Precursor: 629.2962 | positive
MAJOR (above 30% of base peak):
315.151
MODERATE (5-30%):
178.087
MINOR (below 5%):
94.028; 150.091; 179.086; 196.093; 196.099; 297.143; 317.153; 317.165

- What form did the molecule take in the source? [2M+H]+
- Which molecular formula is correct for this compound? C15H20F2N2O3
- Precursor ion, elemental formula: C30H41F4N4O6+
- Fragment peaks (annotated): 315.151 C15H21F2N2O3+
- Ring/double-bond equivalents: 6
- SMILES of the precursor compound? CC(C)Cc1cc(C(=O)N2CC(F)(F)CC2CO)cc(O)n1
- MS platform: Bruker timsTOF Pro 2
- Which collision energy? 60 eV
- Collision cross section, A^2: 251.3
